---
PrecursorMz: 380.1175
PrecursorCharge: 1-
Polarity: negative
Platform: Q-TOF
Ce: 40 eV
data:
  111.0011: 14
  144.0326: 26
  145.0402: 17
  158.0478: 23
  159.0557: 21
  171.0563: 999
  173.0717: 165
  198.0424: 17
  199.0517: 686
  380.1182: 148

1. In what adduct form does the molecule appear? [M-H]-
2. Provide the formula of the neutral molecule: C21H20ClN3O2
3. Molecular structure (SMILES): O=C(CCc1nc2ccccc2c(=O)[nH]1)NC(c1ccc(Cl)cc1)C1CC1
